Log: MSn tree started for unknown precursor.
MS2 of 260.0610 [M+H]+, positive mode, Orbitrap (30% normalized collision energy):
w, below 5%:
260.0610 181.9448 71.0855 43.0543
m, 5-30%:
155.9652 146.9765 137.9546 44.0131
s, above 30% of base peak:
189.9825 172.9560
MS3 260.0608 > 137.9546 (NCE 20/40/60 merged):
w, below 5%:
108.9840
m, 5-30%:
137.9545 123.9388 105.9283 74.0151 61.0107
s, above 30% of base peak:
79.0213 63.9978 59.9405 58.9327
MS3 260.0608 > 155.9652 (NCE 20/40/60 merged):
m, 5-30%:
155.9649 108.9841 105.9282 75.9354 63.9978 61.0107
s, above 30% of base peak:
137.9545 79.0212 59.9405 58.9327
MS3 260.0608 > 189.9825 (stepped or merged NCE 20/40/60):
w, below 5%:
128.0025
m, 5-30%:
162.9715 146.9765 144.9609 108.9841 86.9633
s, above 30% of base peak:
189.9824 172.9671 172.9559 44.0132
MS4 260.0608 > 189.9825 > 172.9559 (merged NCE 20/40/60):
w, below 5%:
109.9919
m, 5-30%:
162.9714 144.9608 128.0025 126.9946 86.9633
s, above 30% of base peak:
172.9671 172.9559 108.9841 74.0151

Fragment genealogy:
C12H16Cl2NO+ -(C5H10)-> C7H6Cl2NO+ -(H3N)-> C7H3Cl2O+
Empirical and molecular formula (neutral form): C12H15Cl2NO. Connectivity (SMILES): CCCC(C)NC(=O)c1ccc(Cl)c(Cl)c1.
